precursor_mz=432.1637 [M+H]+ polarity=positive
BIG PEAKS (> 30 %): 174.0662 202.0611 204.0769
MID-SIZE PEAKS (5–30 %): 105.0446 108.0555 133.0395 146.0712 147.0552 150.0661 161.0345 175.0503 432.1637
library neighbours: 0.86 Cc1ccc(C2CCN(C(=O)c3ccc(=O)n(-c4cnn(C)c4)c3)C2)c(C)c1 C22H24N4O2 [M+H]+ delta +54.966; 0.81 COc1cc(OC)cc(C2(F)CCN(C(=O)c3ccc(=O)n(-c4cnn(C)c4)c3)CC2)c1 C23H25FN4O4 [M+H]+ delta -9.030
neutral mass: 431.1569
formula: C21H20F3N5O2
smiles: Cn1cc(-n2cc(C(=O)N3CCN(c4cccc(C(F)(F)F)c4)CC3)ccc2=O)cn1
instrument: Orbitrap ID-X, MSn scans merged into one pseudo-MS2
collision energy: NCE 20/40/45/60 merged
